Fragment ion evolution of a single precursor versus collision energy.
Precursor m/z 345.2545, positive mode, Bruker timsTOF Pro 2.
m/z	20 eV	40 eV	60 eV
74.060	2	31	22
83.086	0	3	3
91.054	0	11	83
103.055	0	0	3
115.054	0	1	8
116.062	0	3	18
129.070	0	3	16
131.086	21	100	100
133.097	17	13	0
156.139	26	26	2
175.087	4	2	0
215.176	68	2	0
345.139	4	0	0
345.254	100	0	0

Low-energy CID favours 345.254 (C21H33N2O2+), whereas high-energy CID favours 131.086 (C10H11+).
Question: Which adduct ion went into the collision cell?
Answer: [M+H]+
Question: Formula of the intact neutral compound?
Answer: C21H32N2O2
Question: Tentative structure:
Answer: C1Cc2ccccc2C(N(C)C(=O)CN(CCO)C2CCC(C)C2)C1
